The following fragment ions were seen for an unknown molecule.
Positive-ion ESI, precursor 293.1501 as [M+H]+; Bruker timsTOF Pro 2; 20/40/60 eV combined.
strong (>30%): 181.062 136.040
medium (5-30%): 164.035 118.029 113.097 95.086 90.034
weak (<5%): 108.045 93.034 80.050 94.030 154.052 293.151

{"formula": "C15H20N2O4", "name": "6-[(4-ethyloxan-4-yl)carbamoyl]-2-methylpyridine-3-carboxylic acid", "smiles": "CCC1(NC(=O)c2ccc(C(=O)O)c(C)n2)CCOCC1"}
